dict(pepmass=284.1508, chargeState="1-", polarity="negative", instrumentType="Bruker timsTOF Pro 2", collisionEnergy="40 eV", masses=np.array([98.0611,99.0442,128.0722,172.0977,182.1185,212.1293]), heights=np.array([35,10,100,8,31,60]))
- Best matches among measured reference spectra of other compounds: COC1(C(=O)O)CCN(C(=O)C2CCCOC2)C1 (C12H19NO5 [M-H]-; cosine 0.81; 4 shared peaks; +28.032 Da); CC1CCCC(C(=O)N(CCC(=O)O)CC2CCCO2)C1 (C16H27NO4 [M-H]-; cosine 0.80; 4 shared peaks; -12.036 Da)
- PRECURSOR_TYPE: [M-H]-
- Formula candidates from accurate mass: C14H23NO5 (+1.6 ppm), C9H24ClN5O3 (+4.6 ppm), C15H24FNOS (+6.4 ppm), C13H24N3O2P (-8.9 ppm); 13 CHNOPSFCl formulas within 10 ppm
- Which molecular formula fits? C14H23NO5
- Write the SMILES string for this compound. C1COCC(C(=O)N(CCC(=O)O)CC2CCCO2)C1
- What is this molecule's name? 3-[1-(oxan-3-yl)-N-[(oxolan-2-yl)methyl]formamido]propanoic acid
